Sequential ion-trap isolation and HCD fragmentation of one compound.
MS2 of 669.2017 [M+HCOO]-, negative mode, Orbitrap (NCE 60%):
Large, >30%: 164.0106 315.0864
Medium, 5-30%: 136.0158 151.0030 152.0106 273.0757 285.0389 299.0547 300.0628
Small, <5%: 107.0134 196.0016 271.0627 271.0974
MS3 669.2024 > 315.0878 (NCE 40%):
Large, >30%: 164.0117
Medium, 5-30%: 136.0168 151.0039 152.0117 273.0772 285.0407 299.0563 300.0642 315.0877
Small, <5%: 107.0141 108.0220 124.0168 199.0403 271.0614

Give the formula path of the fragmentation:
C30H37O17- -(C13H22O11)-> C17H15O6-
Neutral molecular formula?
C29H36O15
Compound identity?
Methyl hesperidin
What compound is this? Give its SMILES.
COc1ccc(C2CC(=O)c3c(O)cc(OC4OC(COC5OC(C)C(O)C(O)C5O)C(O)C(O)C4O)cc3O2)cc1OC
